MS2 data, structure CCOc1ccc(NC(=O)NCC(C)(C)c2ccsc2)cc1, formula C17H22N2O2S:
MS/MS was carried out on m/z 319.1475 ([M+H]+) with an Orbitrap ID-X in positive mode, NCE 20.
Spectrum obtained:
m/z       I(rel)    Annotation
-----------------------------
97.0105   5
138.0913  26        C8H12NO+
139.0575  100       C8H11S+
156.0840  49        C8H14NS+
162.9737  3
180.9840  6
181.0972  20        C9H13N2O2+
182.0637  3         C9H12NOS+
193.0972  3         C10H13N2O2+
319.1477  40        C17H23N2O2S+
